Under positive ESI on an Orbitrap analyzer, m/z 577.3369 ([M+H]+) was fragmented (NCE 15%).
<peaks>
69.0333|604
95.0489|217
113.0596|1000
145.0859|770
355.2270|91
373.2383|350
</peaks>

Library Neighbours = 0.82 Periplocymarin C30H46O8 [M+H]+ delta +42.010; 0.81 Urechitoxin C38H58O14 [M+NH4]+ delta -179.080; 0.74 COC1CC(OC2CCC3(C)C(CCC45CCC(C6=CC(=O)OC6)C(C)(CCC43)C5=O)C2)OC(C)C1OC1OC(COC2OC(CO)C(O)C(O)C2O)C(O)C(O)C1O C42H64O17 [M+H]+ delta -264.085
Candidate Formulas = C26H41FN10O4 (0.0 ppm), C32H48O9 (-0.4 ppm), C25H48N6O7S (-1.6 ppm), C26H52ClF2N2O5P (+4.5 ppm); 138 CHNOPSFCl formulas within 5 ppm
Formula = C32H48O9
Np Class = Terpenoids; Steroids
Smiles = COC1CC(OC2CCC3(C)C(CCC4C3CCC3(C)C(C5=CC(=O)OC5)C(OC(C)=O)CC43O)C2)OC(C)C1O
Name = Oleandrin
Main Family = Apocynaceae
